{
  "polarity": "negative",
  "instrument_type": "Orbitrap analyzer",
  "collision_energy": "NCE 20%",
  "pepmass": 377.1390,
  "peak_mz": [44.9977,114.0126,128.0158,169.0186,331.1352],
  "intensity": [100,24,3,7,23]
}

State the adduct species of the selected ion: [M+HCOO]-
Which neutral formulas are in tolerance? C14H21F5O3 (-0.9 ppm), C12H26F2N2O2S2 (+1.3 ppm), C15H20N6OS (-3.4 ppm); 27 CHNOPSFCl formulas within 5 ppm
Formula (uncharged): C15H20N6OS
In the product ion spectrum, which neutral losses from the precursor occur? CH2O2 (formic acid from the adduct) to 331.1352
Compute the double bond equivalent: 9
Deduced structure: Cc1nnc(SCC(=O)N2CCN(c3ccccc3)CC2)n1N
